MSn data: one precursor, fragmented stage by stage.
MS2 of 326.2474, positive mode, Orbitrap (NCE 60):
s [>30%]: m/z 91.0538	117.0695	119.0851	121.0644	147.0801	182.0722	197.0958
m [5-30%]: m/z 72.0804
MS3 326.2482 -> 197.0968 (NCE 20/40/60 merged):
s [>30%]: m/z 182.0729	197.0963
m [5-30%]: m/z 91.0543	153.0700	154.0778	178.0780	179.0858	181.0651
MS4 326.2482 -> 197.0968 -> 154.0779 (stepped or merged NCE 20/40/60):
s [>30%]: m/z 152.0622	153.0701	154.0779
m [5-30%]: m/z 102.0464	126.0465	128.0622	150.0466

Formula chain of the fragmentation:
C22H32NO+ -(C8H19N)-> C14H13O+ -(C2H3O)-> C12H10+
Adduct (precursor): [M+H]+. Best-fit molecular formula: C22H31NO. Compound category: Benzenoids > Benzene and substituted derivatives > Diphenylmethanes. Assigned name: tolterodine. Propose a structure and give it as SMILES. Cc1ccc(O)c(C(CCN(C(C)C)C(C)C)c2ccccc2)c1.
